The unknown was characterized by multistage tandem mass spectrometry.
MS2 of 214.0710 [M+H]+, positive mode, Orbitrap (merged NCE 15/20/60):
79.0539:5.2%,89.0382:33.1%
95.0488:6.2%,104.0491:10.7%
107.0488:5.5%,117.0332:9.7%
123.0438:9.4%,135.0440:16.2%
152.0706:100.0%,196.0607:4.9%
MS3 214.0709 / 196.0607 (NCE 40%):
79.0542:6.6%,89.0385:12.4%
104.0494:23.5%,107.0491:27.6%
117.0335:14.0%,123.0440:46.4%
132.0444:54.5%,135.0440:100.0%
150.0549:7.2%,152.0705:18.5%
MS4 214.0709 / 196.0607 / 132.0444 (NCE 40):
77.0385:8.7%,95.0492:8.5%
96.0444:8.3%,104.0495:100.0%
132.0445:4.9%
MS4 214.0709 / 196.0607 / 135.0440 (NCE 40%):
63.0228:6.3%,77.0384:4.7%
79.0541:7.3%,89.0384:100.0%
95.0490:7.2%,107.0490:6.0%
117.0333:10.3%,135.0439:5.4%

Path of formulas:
C9H12NO5+, minus H2O gives C9H10NO4+, minus CH4O3 gives C8H6NO+
C9H12NO5+, minus H2O gives C9H10NO4+, minus CH3NO2 gives C8H7O2+
formula: C9H11NO5
class: Carboxylic acids and derivatives / Amino acids, peptides, and analogues
smiles: NC(C(=O)O)C(O)c1ccc(O)c(O)c1
name: droxidopa
